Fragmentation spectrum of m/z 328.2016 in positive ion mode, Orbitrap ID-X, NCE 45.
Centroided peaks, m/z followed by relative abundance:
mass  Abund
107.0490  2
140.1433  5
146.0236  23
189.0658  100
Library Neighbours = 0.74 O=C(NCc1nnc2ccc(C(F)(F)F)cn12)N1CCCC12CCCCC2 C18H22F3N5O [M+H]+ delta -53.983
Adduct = [M+H]+
Formula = C19H25N3O2
Precursor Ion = C19H26N3O2+
Fragments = 189.0658 C10H9N2O2+; 140.1433 C9H18N+
Smiles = O=c1c2ccccc2nc(N2CCC3CCCCC3C2)n1CCO
